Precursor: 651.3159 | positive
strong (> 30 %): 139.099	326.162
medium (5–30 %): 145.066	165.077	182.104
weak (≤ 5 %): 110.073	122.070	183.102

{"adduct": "[2M+H]+", "neutral_mass": "325.1539", "formula": "C17H19N5O2", "precursor_ion": "C34H39N10O4+", "groups": "urea, benzene ring, furan", "smiles": "CC(NC(=O)NCc1nnc2n1CCC2)c1cc2ccccc2o1", "instrument": "Bruker timsTOF Pro 2", "collision_energy": "stepped 20/40/60 eV", "ccs": "241.2"}
